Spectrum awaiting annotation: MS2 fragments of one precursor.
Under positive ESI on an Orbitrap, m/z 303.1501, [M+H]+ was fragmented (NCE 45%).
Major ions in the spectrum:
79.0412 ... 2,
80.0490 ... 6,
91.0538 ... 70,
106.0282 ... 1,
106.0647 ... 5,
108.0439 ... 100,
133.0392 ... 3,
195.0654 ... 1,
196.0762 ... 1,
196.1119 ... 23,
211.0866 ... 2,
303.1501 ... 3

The [M+H]+ assignment implies a neutral mass of 303.1501 - 1.0073 = 302.1428 Da.
How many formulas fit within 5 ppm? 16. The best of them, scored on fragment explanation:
C17H19FN2O2 -0.8 ppm, 99%
C20H18N2O +3.0 ppm, 99%
C10H16F2N8O +4.3 ppm, 100%
Tied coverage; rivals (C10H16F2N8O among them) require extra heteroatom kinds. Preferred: C20H18N2O, +3.0 ppm, RDBE 13.
Interpreting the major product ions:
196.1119 C14H14N+, loss of C6H5NO
108.0439 C6H6NO+, loss of C14H13N
106.0647 C7H8N+, loss of C13H11NO
91.0538 C7H7+, loss of C13H12N2O; benzyl/tropylium
80.0490 C5H6N+, loss of C15H13NO
Substructure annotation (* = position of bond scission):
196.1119 *N(Cc1ccccc1)Cc1ccccc1
108.0439 *C(=O)c1cccnc1
80.0490 *c1cccnc1
With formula C20H18N2O, the structure that explains the spectrum is O=C(c1cccnc1)N(Cc1ccccc1)Cc1ccccc1.
